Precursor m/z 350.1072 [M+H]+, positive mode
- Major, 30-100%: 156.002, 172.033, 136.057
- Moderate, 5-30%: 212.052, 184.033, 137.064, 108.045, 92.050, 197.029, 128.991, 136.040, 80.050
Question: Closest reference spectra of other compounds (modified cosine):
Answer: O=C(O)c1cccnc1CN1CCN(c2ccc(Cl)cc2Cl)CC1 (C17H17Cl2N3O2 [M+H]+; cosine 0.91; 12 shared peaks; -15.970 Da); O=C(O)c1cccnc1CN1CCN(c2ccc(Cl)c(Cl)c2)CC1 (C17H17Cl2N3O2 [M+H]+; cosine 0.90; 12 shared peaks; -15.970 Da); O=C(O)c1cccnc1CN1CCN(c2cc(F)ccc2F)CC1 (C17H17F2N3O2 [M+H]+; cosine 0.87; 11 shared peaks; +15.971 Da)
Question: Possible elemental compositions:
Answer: C10H16F5N5OS (+1.0 ppm), C17H17ClFN3O2 (+1.7 ppm), C10H22ClFN3O5P (+8.5 ppm), C11H16FN5O7 (-9.9 ppm); 85 CHNOPSFCl formulas within 10 ppm
Question: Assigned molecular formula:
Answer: C17H17ClFN3O2
Question: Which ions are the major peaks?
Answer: 172.033 C8H8ClFN+, 156.002 C7H4ClFN+, 136.057 C8H7FN+
Question: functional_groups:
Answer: carboxylic acid; tertiary amine; aniline nitrogen; benzene ring; pyridine; piperazine; aryl fluoride
Question: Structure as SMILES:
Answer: O=C(O)c1cccnc1CN1CCN(c2ccc(F)cc2Cl)CC1
Question: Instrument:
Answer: Bruker timsTOF Pro 2
Question: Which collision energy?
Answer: 60 eV
Question: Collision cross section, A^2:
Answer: 179.8
